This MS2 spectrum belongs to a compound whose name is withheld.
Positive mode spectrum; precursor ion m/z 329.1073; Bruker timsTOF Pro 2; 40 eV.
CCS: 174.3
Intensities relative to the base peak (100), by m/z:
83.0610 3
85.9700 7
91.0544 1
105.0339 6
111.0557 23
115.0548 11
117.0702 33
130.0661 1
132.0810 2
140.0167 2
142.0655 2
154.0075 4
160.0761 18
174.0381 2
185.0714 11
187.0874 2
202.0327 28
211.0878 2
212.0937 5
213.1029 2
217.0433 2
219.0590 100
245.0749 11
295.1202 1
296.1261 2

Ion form [M+H]+; neutral M computed as 329.1073 - 1.0073 = 328.1000.
A 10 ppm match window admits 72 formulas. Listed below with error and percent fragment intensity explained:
C14H10F2N8 +1.1 ppm, 96%
C13H17FN4O3S -1.6 ppm, 100%
C16H16N4O2S +1.9 ppm, 100%
C14H21N2O3PS -3.1 ppm, 100%
C14H18FN2O4P +3.7 ppm, 98%
Parsimony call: C16H16N4O2S (+1.9 ppm, RDBE 11) beats C13H17FN4O3S, which covers the fragments equally but needs more heteroatom kinds.
Breaking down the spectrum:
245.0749 C13H13N2OS+, loss of C3H4N2O
219.0590 C11H11N2OS+, loss of C5H6N2O
202.0327 C11H8NOS+, loss of C5H9N3O
185.0714 C11H9N2O+, loss of C5H8N2OS
111.0557 C5H7N2O+, loss of C11H10N2OS
Structural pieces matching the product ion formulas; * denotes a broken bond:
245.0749 *C(C)Sc1nc(=O)c(C)c(-c2ccccc2)[nH]1
219.0590 *Sc1nc(=O)c(C)c(-c2ccccc2)[nH]1
185.0714 *c1nc(=O)c(C)c(-c2ccccc2)[nH]1
111.0557 *C(C)c1nnc(C)o1
All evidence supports C16H16N4O2S with the connectivity c1(C)c(-c2ccccc2)[nH]c(SC(C)c2nnc(C)o2)nc1=O.
